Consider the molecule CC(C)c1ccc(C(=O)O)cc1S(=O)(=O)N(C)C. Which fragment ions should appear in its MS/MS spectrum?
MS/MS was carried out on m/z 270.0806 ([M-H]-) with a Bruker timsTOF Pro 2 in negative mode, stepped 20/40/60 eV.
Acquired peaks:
strong (>30%): 108.0130
medium (5-30%): 63.9634 64.9709 226.0909 270.0810
weak (<5%): 182.0397
CCS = 164.9
